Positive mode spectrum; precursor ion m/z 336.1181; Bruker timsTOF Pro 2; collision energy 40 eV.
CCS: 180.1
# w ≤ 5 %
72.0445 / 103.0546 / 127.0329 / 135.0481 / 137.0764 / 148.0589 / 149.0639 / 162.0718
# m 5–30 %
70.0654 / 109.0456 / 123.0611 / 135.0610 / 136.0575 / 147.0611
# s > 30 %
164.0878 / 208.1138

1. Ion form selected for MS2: [M+H]+
2. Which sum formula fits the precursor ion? C16H19FN3O2S+
3. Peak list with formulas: 208.1138 C12H15FNO+, 164.0878 C10H11FN+, 147.0611 C10H8F+, 135.0610 C9H8F+, 123.0611 C8H8F+, 109.0456 C7H6F+, 103.0546 C8H7+, 70.0654 C4H8N+
4. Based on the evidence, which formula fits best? C16H18FN3O2S
5. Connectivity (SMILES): CC(C(=O)Nc1nccs1)N1CCOC(c2ccc(F)cc2)C1
